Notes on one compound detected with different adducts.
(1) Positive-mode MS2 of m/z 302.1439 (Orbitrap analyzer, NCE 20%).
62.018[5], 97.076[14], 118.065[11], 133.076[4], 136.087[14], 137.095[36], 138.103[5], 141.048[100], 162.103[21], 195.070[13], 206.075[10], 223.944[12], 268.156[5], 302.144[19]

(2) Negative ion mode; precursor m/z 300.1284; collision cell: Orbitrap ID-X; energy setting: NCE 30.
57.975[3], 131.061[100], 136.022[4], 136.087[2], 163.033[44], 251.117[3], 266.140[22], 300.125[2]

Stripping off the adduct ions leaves 301.1366 from 302.1439 as [M+H]+; 301.1357 from 300.1284 as [M-H]-.
Formula: C15H19N5S
Fragments: from the [M+H]+ precursor, 195.070 C8H11N4S+; 138.103 C7H12N3+; 137.095 C7H11N3+; 136.087 C7H10N3+
Smiles: Cc1ccc(NC(=S)NN(C)c2nc(C)cnc2C)cc1
